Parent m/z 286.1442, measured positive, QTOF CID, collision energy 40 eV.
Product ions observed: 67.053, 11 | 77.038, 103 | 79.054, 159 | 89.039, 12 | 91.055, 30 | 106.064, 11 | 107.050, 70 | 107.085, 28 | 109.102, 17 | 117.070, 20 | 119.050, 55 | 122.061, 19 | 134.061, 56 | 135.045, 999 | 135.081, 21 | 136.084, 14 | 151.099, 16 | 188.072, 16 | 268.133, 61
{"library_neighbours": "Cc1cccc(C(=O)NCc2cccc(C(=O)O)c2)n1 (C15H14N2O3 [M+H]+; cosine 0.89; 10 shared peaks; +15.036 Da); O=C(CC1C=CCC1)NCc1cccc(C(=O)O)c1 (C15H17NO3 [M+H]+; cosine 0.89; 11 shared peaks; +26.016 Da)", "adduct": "[M+H]+", "formula": "C17H19NO3", "fragments": "268.133 C17H18NO2+, 135.045 C8H7O2+, 134.061 C8H8NO+, 119.050 C8H7O+, 107.050 C7H7O+, 79.054 C6H7+, 77.038 C6H5+", "diagnostic_ions": "91.055 = benzyl/tropylium, 77.038 = phenyl", "rdbe": "9", "smiles": "O=C(O)c1cccc(CNC(=O)C2C3C4CCC(C4)C23)c1"}
